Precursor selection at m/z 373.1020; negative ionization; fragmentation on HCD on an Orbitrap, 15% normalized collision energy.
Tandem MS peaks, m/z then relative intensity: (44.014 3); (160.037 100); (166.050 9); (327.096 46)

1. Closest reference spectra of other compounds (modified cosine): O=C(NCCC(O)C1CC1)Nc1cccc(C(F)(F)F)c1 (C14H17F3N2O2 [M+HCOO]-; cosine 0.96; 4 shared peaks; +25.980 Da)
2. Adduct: [M+HCOO]-
3. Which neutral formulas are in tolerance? C11H21ClN2O7 (+0.2 ppm), C15H15F3N2O3 (+1.0 ppm), C13H26ClO3PS (+2.8 ppm), C10H16ClF3N6O (+3.6 ppm), C11H22FN2O4PS (+4.9 ppm); 39 CHNOPSFCl formulas within 5 ppm
4. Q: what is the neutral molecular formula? C15H15F3N2O3
5. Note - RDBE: 8
6. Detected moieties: alcohol; urea; benzene ring; furan; trifluoromethyl
7. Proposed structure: O=C(NCCC(O)c1ccco1)Nc1ccc(C(F)(F)F)cc1
